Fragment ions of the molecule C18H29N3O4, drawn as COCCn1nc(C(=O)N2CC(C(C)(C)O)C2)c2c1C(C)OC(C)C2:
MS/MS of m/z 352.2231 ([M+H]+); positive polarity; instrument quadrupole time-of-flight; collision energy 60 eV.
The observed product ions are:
Peak m/z     Abundance    Annotation
--------------------------------------
237.124      185          C12H17N2O3+
193.098      404          C10H13N2O2+
179.082      185          C9H11N2O2+
161.072      62           C9H9N2O+
149.072      98           C8H9N2O+
135.056      1000         C7H7N2O+
133.077      67           C8H9N2+
